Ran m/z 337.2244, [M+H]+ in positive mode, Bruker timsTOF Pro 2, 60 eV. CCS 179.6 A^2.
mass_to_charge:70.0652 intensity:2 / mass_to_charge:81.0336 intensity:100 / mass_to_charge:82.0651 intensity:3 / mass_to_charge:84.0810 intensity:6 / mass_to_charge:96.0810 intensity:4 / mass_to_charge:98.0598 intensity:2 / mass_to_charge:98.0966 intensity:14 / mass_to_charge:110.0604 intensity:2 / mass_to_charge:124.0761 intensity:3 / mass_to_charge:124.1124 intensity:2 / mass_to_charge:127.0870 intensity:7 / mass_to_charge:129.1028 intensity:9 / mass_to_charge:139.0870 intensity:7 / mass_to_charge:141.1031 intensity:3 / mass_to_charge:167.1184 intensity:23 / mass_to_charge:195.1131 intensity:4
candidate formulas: C17H28N4O3 (+2.9 ppm), C17H28F4N2 (-5.2 ppm), C10H25FN10O2 (+7.5 ppm), C12H26F2N8O (-7.9 ppm); 18 CHNOPSFCl formulas within 10 ppm
formula: C17H28N4O3
fragments: 167.1184 C9H15N2O+, 98.0966 C6H12N+, 81.0336 C5H5O+
name: 1-[3-({ethyl[(furan-3-yl)methyl]carbamoyl}amino)propyl]piperidine-3-carboxamide
smiles: CCN(Cc1ccoc1)C(=O)NCCCN1CCCC(C(N)=O)C1
